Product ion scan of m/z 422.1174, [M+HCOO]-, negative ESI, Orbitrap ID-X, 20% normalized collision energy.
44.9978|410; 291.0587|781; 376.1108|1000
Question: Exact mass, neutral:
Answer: 377.1198
Question: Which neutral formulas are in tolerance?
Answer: C21H19N3O2S (-1.6 ppm), C13H21ClFN7OS (-2.4 ppm), C11H24ClN3O9 (-2.4 ppm), C22H20NO3P (+3.0 ppm), C14H21F5NO3P (+3.4 ppm); 61 CHNOPSFCl formulas within 5 ppm
Question: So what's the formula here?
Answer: C21H19N3O2S
Question: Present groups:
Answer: amide, ketone, benzene ring, pyridine, indole, thiophene
Question: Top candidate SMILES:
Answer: CC(C)NC(=O)Cn1cc(C(=O)c2cc3cccnc3s2)c2ccccc21
